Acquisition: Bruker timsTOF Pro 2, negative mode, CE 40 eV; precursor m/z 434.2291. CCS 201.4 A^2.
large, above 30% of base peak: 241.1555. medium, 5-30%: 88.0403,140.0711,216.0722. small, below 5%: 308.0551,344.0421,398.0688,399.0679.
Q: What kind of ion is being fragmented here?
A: [M+HCOO]-
Q: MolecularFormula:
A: C21H31N3O4
Q: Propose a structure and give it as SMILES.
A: COCC(=O)N1CCN(C(=O)NCc2ccccc2C)CCC12CCOCC2
